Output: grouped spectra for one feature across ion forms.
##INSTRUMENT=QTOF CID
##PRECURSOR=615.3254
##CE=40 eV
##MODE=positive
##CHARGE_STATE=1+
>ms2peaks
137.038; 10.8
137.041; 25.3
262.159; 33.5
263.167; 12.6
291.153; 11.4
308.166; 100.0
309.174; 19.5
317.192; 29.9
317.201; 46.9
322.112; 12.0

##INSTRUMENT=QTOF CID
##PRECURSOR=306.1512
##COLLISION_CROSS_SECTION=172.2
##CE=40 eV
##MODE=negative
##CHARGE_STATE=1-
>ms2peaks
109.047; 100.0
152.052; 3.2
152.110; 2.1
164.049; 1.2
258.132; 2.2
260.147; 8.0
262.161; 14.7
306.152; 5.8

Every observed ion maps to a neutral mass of 307.1591 from 615.3254 as [2M+H]+, 307.1585 from 306.1512 as [M-H]-.
formula	C17H22FNO3
fragments	from the [2M+H]+ precursor, 308.166 C17H23FNO3+
smiles	Cc1cc(C(=O)N2CCCC(C(C)(C)C(=O)O)C2)ccc1F
name	2-[1-(4-fluoro-3-methylbenzoyl)piperidin-3-yl]-2-methylpropanoic acid
